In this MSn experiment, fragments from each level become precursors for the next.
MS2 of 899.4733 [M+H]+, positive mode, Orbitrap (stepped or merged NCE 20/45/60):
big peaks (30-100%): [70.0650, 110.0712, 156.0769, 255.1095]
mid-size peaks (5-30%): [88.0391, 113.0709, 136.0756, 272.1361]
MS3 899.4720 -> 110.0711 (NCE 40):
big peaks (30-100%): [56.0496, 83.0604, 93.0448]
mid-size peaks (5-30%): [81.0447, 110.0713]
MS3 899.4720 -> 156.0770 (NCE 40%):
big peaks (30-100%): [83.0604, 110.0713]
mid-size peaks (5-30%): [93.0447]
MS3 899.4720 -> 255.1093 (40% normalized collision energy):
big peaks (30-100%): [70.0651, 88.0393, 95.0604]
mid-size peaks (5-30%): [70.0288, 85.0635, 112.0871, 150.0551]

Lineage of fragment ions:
C41H63N12O11+ -(C31H48N8O7)-> C10H15N4O4+
Formula	C41H62N12O11
Name	Angiotensin (1-7)
Smiles	CCC(C)C(NC(=O)C(Cc1ccc(O)cc1)NC(=O)C(NC(=O)C(CCCN=C(N)N)NC(=O)C(N)CC(=O)O)C(C)C)C(=O)NC(Cc1cnc[nH]1)C(=O)N1CCCC1C(=O)O
